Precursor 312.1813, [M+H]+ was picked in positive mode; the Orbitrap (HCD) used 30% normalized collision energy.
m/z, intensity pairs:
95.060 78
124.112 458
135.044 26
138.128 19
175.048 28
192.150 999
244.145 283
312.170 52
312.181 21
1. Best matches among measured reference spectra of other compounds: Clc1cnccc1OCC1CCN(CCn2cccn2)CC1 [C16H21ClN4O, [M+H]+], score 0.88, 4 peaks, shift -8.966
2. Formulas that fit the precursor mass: C13H26FNO6 (-1.3 ppm), C17H21N5O (-1.9 ppm), C14H27F2NO2S (+3.1 ppm); 9 CHNOPSFCl formulas within 5 ppm
3. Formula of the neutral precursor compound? C17H21N5O
4. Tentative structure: N#Cc1ccnc(OCC2CCN(CCn3cccn3)CC2)c1
